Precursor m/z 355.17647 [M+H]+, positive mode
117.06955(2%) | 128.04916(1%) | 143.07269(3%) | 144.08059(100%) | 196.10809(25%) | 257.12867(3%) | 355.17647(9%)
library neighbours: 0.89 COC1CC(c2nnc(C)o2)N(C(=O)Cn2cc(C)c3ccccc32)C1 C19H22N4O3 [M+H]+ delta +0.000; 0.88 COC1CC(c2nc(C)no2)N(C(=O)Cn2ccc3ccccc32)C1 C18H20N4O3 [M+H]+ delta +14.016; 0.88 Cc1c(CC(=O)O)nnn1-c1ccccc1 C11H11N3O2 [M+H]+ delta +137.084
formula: C19H22N4O3
fragments: 196.10809 C9H14N3O2+, 144.08059 C10H10N+, 143.07269 C10H9N+
rdbe: 11
smiles: CCc1nnc(C2CC(O)CN2C(=O)Cn2cc(C)c3ccccc32)o1
name: 1-[(2R,4R)-2-(5-ethyl-1,3,4-oxadiazol-2-yl)-4-hydroxypyrrolidin-1-yl]-2-(3-methyl-1H-indol-1-yl)ethan-1-one
instrument: Orbitrap ID-X
collision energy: stepped or merged NCE 20/30/60
